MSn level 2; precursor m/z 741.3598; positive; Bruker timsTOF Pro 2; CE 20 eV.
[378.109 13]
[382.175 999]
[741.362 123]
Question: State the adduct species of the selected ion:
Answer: [2M+Na]+
Question: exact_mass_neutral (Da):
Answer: 359.1845
Question: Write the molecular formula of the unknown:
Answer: C19H25N3O4
Question: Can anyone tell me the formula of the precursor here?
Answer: C38H50N6NaO8+
Question: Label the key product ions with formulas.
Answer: 382.175 C19H25N3NaO4+
